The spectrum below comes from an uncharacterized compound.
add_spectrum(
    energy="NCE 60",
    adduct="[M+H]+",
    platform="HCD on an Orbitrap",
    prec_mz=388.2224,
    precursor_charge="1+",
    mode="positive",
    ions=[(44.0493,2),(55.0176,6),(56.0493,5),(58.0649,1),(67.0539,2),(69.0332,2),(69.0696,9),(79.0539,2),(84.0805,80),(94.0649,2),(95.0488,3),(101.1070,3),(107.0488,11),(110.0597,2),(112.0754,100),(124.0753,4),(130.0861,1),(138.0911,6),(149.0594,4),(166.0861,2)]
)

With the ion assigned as [M+H]+, the free molecule has mass 388.2224 - 1.0073 = 387.2151.
Of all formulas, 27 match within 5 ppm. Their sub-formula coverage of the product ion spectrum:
C16H30ClN7O2 +0.4 ppm, 100%
C15H30N7O3P +0.9 ppm, 100%
C21H29N3O4 -1.8 ppm, 100%
C14H26FN9O3 +2.2 ppm, 100%
Result: C21H29N3O4 (-1.8 ppm, RDBE 9). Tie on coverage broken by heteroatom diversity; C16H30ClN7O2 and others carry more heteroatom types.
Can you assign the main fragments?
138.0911 C8H12NO+, loss of C13H18N2O3
112.0754 C6H10NO+, loss of C15H20N2O3
107.0488 C7H7O+, loss of C14H23N3O3
84.0805 C5H10N+, loss of C16H20N2O4; tetrahydropyridinium (piperidine type)
69.0696 C5H9+, loss of C16H21N3O4
56.0493 C3H6N+, loss of C18H24N2O4
55.0176 C3H3O+, loss of C18H27N3O3
Putative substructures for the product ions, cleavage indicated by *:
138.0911 *CCC(=O)N1CCCC(*)C1
107.0488 *COc1ccccc1
84.0805 *C1CCCN(*)C1
55.0176 *CCC(*)=O
Identified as CC1(C)C(=O)NCCN1C(=O)C1CCCN(C(=O)CCOc2ccccc2)C1 (molecular formula C21H29N3O4).
